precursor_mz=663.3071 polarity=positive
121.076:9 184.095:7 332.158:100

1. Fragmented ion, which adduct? [2M+H]+
2. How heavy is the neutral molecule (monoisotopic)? 331.1496
3. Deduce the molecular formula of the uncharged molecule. C18H19F2N3O
4. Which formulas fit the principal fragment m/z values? 121.076 C7H9N2+
5. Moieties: amide, benzene ring, pyrazole, aryl fluoride
6. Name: 4-{3-[(2,4-difluorophenyl)methyl]azetidine-1-carbonyl}-4,5,6,7-tetrahydro-1H-indazole
7. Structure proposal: O=C(C1CCCc2[nH]ncc21)N1CC(Cc2ccc(F)cc2F)C1
8. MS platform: Bruker timsTOF Pro 2
9. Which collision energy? 20/40/60 eV combined
10. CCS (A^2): 263.4
